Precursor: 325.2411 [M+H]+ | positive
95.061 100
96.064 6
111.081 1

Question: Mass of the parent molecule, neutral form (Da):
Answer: 324.2325
Question: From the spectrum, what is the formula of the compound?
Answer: C17H29FN4O
Question: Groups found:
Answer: secondary amine, tertiary amine, pyrrolidine, pyrazole
Question: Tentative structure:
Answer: C1C(NCC2CC(F)CN2Cc2cnn(C)c2)CC(C)OC1C
Question: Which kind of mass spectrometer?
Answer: Bruker timsTOF Pro 2
Question: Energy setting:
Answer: 40 eV
